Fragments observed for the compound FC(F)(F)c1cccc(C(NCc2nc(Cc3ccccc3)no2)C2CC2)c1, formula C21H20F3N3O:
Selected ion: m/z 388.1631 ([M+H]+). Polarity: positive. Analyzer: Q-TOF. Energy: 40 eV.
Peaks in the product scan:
> 30 % | 159.0419; 179.0670; 199.0733
5–30 % | 130.0780; 159.0602; 164.0437; 177.0515
≤ 5 % | 115.0549; 128.0623; 129.0701; 184.0497; 197.0578
CCS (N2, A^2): 188.6
